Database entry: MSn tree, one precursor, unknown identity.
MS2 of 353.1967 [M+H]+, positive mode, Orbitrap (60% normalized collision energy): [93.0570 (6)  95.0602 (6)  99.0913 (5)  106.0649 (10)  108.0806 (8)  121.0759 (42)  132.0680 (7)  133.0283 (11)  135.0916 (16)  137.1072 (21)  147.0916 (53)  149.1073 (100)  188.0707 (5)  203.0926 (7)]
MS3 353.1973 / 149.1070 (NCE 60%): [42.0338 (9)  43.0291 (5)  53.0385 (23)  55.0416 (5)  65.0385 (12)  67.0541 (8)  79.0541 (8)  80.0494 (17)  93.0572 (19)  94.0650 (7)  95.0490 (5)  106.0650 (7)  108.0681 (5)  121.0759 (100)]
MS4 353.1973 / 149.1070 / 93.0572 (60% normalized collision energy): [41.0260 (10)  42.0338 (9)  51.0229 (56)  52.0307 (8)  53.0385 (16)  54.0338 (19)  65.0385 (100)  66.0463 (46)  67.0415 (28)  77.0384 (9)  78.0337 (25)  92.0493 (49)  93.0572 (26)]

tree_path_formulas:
C20H25N4O2+, minus C11H12N2O2 gives C9H13N2+, minus C3H6N gives C6H7N+
- Formula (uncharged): C20H24N4O2
- Assigned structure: Cn1nc2c(c1CNC(=O)c1cccc(C(=O)NC3CC3)c1)CCCC2
